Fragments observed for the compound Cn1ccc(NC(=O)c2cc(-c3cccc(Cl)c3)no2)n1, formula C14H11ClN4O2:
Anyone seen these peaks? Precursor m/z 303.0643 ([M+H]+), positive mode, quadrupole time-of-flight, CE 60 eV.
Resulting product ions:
x 110.9999; rel_int 1000; ion C6H4Cl+
x 75.0233; rel_int 356; ion C6H3+
x 122.9999; rel_int 274
x 150.0110; rel_int 240; ion C8H5ClN+
x 74.0153; rel_int 117; ion C6H2+
x 114.0340; rel_int 93; ion C8H4N+
x 124.0512; rel_int 73; ion C5H6N3O+
x 120.0560; rel_int 65
x 96.0558; rel_int 65; ion C4H6N3+
x 178.0056; rel_int 64; ion C9H5ClNO+
x 98.9997; rel_int 57
x 115.0419; rel_int 48; ion C8H5N+
x 139.0061; rel_int 40
x 98.0715; rel_int 36; ion C4H8N3+
x 81.0455; rel_int 29; ion C4H5N2+
x 84.9840; rel_int 25
CCS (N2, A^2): 175.0
